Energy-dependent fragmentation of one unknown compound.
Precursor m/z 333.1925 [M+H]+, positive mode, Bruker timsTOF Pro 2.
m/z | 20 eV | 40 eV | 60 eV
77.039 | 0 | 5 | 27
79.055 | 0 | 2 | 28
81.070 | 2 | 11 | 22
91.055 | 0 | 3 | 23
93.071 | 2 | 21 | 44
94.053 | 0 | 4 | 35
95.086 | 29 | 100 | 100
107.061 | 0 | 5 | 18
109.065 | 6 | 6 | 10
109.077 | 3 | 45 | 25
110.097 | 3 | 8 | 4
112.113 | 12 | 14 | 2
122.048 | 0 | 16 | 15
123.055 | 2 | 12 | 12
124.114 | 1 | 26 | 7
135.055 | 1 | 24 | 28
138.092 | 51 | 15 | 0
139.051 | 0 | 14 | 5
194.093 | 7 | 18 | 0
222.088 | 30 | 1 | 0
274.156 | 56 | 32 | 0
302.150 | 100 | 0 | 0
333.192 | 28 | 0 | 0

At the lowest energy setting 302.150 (C16H20N3O3+) is the base peak; at the highest, 95.086 (C7H11+) is.
Q: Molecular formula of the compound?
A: C17H24N4O3
Q: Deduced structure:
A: CN1C(=O)COC(C(=O)N2CCC3(CCC3)C2)C1c1cnn(C)c1
